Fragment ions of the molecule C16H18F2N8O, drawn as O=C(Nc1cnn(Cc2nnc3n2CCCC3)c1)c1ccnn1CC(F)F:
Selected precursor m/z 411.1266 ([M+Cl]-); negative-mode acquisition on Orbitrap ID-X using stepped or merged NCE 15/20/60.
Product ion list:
# S, above 30% of base peak
134.036 [C6H4N3O-], 335.137 [C16H15N8O-], 355.144 [C16H16FN8O-], 375.150 [C16H17F2N8O-]
# M, 5-30%
84.026, 200.058 [C9H6N5O-]
# W, below 5%
65.014 [C3HN2-], 91.030 [C5H3N2-], 118.041, 171.032, 212.057 [C10H6N5O-], 275.094
